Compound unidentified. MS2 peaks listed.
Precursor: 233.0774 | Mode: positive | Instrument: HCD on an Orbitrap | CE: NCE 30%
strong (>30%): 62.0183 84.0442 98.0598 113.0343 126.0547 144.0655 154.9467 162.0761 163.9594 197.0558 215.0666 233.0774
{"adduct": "[M+H]+", "neutral_mass": "232.0695", "precursor_ion": "C8H13N2O6+", "fragments": "215.0666 C8H11N2O5+; 197.0558 C8H9N2O4+; 162.0761 C6H12NO4+; 144.0655 C6H10NO3+; 126.0547 C6H8NO2+; 113.0343 C4H5N2O2+; 98.0598 C5H8NO+; 84.0442 C4H6NO+", "formula": "C8H12N2O6", "rdbe": "4", "groups": "lactam; alcohol; piperidine", "smiles": "O=C1NC2C(O)C(O)C(O)C(CO)N2C1=O", "name": "kifunensine", "main_family": "Streptomycetaceae"}
